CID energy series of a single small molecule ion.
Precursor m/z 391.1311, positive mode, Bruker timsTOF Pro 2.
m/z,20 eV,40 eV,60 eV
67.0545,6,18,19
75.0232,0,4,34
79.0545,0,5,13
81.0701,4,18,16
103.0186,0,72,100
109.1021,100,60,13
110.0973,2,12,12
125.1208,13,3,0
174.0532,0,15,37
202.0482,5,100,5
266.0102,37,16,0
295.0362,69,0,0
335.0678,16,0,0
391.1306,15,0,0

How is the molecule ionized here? [M+H-H2O]+
Suggest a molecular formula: C17H23F3N2O4S
What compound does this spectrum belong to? 4-({[1-(1-hydroxy-2-methylpropyl)cyclopropyl]methyl}sulfamoyl)-N-(2,2,2-trifluoroethyl)benzamide
In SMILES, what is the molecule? CC(C)C(O)C1(CNS(=O)(=O)c2ccc(C(=O)NCC(F)(F)F)cc2)CC1
